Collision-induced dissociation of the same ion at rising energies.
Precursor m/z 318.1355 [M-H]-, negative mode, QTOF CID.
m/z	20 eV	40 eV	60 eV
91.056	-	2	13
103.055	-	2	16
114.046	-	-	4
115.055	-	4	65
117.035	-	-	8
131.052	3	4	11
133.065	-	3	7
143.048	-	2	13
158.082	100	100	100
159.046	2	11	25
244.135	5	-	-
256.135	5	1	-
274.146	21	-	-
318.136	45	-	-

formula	C17H21NO5
smiles	O=C(O)CN(C(=O)CC1OCc2ccccc21)C1CCOCC1
